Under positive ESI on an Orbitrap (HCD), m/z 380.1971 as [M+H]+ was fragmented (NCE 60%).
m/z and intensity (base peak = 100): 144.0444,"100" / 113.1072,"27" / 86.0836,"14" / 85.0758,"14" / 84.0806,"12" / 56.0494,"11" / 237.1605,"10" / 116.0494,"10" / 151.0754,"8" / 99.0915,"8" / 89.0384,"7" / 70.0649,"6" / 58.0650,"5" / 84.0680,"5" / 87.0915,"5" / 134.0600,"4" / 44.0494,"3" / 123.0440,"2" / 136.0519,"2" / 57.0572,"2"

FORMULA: C22H25N3O3
SMILES: COc1ccc(OCCN2CCN(C(=O)c3cc4ccccc4[nH]3)CC2)cc1
